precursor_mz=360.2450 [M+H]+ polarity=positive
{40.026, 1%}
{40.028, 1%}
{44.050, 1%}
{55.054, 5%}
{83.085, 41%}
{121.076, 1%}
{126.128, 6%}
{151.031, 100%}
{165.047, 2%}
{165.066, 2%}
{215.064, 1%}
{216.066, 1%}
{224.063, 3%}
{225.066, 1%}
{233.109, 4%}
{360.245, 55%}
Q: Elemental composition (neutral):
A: C23H34ClN
Q: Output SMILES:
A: c1cc(C=CCN(CC)C2CCCCC2)cc(Cl)c1C1CCCCC1
Q: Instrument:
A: Orbitrap ID-X
Q: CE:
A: 20% (normalized)
